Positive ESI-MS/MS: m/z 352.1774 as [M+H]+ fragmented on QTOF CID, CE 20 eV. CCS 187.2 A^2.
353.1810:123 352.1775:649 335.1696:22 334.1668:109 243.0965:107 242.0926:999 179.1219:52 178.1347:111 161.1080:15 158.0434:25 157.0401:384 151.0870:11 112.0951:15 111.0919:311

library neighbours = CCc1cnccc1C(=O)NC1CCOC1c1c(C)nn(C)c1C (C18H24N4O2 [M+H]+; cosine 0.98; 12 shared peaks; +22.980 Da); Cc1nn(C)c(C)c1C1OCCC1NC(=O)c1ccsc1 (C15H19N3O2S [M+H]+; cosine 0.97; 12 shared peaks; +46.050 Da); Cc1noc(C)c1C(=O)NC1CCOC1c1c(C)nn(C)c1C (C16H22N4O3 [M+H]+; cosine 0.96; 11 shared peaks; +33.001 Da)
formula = C19H21N5O2
fragments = 334.1668 C19H20N5O+, 242.0926 C13H12N3O2+, 178.1347 C10H16N3+, 157.0401 C9H5N2O+, 111.0919 C6H11N2+
groups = amide; benzene ring; pyrazole
smiles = c1cnc2ccc(C(=O)NC3CCOC3c3c(C)nn(C)c3C)cc2n1
